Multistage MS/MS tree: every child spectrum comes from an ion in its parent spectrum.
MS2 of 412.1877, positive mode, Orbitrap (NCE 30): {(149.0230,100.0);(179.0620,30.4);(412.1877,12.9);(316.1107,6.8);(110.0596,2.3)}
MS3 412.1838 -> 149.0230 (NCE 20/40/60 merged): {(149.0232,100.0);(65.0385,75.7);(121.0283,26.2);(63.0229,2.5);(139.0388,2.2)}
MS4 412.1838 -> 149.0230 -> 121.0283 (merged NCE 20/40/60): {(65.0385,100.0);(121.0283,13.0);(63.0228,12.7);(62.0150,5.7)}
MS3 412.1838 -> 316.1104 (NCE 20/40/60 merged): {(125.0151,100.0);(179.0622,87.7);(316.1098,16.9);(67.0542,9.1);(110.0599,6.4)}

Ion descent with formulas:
C22H26N3O5+ -(C14H21N3O2)-> C8H5O3+ -(CO)-> C7H5O2+
C22H26N3O5+ -(C3H12O3)-> C19H14N3O2+
What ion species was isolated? [M+H]+
Provide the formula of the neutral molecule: C22H25N3O5
Connectivity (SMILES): Cc1oc(C2CCN(C(=O)c3ccc4c(c3)OCO4)CC2)nc1C(=O)N1CCCC1
State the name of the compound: 1-(2H-1,3-BENZODIOXOLE-5-CARBONYL)-4-[5-METHYL-4-(PYRROLIDINE-1-CARBONYL)-1,3-OXAZOL-2-YL]PIPERIDINE
